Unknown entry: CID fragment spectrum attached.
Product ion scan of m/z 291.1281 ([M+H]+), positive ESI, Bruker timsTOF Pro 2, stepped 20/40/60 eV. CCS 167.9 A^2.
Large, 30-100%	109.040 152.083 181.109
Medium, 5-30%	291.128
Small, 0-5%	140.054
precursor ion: C14H19N4OS+
fragments: 181.109 C8H13N4O+; 152.083 C7H10N3O+; 140.054 C7H10NS+; 109.040 C5H5N2O+
formula: C14H18N4OS
rdbe: 8
smiles: Cn1nccc1C(=O)NCCN1CCc2sccc2C1
